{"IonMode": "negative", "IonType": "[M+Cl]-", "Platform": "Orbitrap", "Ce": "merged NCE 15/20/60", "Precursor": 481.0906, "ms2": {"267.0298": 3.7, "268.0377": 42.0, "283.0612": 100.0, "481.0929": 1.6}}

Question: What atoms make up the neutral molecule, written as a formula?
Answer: C22H22O10
Question: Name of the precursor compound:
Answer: Oroxylin 7-O-glucoside
Question: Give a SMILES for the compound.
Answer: COc1c(OC2OC(CO)C(O)C(O)C2O)cc2oc(-c3ccccc3)cc(=O)c2c1O
